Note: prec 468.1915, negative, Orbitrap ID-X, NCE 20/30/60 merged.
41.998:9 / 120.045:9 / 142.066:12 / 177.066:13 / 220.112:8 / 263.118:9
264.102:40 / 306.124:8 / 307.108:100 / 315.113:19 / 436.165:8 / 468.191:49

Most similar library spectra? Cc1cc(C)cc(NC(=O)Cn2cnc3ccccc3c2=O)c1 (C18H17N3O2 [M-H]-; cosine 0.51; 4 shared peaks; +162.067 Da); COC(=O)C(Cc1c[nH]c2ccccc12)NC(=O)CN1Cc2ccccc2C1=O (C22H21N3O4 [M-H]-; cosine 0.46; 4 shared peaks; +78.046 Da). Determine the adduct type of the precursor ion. [M-H]-. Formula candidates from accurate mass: C28H27N3O4 (-2.9 ppm), C19H36Cl2F3NO4 (+3.0 ppm), C22H41Cl2NOS2 (-4.0 ppm), C17H32ClF4N3O5 (+4.5 ppm); 99 CHNOPSFCl formulas within 5 ppm. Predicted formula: C28H27N3O4. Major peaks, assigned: 315.113 C20H15N2O2-; 307.108 C18H15N2O3-; 264.102 C17H14NO2-; 263.118 C17H15N2O-; 177.066 C9H9N2O2-; 142.066 C10H8N-; 120.045 C7H6NO-; 41.998 CNO-. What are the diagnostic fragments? 41.998 = cyanate. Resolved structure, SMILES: COC(=O)C(Cc1ccccc1)NC(=O)C(Cc1c[nH]c2ccccc12)NC(=O)c1ccccc1.
